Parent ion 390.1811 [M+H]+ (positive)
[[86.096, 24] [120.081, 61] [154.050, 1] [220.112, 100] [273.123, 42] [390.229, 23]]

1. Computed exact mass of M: 389.1739
2. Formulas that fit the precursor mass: C23H23N3O3 (-0.3 ppm), C16H28F4NO3P (-1.2 ppm), C11H23F4N9S (+1.3 ppm), C13H29FN3O7P (+2.8 ppm); 44 CHNOPSFCl formulas within 5 ppm
3. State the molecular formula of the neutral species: C23H23N3O3
4. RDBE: 14
5. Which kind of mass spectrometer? Orbitrap ID-X
6. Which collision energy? 20% (normalized)
